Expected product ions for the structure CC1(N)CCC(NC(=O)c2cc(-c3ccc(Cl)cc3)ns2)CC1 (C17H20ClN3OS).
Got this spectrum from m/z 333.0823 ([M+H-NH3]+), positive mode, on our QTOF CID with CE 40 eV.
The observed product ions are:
moz=67.054; abundance=0.18
moz=77.039; abundance=0.06
moz=93.070; abundance=0.07
moz=95.086; abundance=1.00
moz=195.999; abundance=0.22
moz=221.978; abundance=0.18
moz=239.005; abundance=0.08
